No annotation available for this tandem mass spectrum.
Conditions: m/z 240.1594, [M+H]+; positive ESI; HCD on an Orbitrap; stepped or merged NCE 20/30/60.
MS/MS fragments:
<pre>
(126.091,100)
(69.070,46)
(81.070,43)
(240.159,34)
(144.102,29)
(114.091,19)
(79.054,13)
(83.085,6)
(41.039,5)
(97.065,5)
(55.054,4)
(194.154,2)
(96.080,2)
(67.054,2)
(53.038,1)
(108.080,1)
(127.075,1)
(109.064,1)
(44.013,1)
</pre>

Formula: C13H21NO3
Smiles: C1CCCC1C(=O)NC1CCC(C(=O)O)CC1
